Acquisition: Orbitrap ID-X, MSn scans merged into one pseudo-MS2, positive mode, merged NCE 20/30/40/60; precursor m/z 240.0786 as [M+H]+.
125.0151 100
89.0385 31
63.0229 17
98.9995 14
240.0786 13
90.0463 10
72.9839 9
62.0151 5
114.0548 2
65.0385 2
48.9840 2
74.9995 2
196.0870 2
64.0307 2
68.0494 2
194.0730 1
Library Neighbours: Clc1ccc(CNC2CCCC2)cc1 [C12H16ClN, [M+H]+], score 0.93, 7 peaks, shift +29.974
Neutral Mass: 239.0713
Candidate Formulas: C12H14ClNO2 (+0.1 ppm), C5H14ClN7S (-2.8 ppm), C7H15Cl2N5 (+3.7 ppm), C8H12F3N3S (+3.9 ppm), C9H15ClFNO3 (-4.7 ppm); 9 CHNOPSFCl formulas within 5 ppm
Formula: C12H14ClNO2
Fragments: 125.0151 C7H6Cl+, 89.0385 C7H5+, 63.0229 C5H3+
Rdbe: 6
Smiles: C1CCN(Cc2ccc(Cl)cc2)C1C(=O)O
